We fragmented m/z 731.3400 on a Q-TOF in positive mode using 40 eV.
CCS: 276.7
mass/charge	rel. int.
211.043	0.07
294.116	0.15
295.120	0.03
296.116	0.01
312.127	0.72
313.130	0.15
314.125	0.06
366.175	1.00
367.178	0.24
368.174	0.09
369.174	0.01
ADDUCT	[2M+H]+
FORMULA	C19H27NO4S
PRECURSOR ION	C38H55N2O8S2+
FRAGMENTS	366.175 C19H28NO4S+, 312.127 C15H22NO4S+, 294.116 C15H20NO3S+
RDBE	7
SMILES	CCc1ccc(C(=O)N2CCC(OCC3CC3)CC2)cc1S(C)(=O)=O
